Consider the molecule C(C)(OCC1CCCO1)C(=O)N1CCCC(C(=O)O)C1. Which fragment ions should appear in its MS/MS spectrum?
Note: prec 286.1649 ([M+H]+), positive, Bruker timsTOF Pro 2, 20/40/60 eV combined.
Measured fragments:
286.1656 999 (C14H24NO5+), 85.0650 550 (C5H9O+), 130.0866 281 (C6H12NO2+), 202.1079 251 (C9H16NO4+), 156.1022 222 (C8H14NO2+), 166.0868 193 (C9H12NO2+), 112.0760 189 (C6H10NO+), 184.0974 181 (C9H14NO3+), 84.0811 168 (C5H10N+), 129.0915 142 (C7H13O2+), 128.0709 107 (C6H10NO2+), 67.0545 89 (C5H7+), 138.0917 60 (C8H12NO+), 82.0653 48 (C5H8N+), 110.0966 48 (C7H12N+), 110.0603 39 (C6H8NO+), 124.0757 37 (C7H10NO+)
CCS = 161.7
